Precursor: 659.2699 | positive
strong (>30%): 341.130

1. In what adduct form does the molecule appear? [2M+Na]+
2. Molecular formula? C17H22N2O2S
3. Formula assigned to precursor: C34H44N4NaO4S2+
4. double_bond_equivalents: 8
5. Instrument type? Bruker timsTOF Pro 2
6. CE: 20 eV
7. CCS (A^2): 257.7
